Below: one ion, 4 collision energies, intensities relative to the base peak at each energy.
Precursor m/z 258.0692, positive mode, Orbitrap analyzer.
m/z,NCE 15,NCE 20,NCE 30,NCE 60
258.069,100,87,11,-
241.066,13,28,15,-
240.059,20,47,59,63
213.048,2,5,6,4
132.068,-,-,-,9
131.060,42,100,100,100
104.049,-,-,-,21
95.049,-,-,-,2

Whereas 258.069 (C13H12N3OS+) is the most intense fragment under gentle conditions, 131.060 (C8H7N2+) prevails under harsh ones.
Adduct	[M+H]+
Fragments	241.066 C13H11N3S+, 240.059 C13H10N3S+, 131.060 C8H7N2+
Formula	C13H11N3OS
Smiles	ON=C(Cc1nc2ccccc2[nH]1)c1cccs1
